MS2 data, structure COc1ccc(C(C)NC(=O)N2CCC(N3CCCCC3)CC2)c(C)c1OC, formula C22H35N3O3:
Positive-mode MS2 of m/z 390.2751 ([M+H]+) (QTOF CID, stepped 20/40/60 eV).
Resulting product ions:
(179.108;100) / (390.276;15) / (164.084;10) / (167.119;7) / (212.176;6)
(149.060;5) / (195.150;5) / (238.192;4) / (124.113;4) / (148.089;3)
(147.081;3) / (119.086;3)
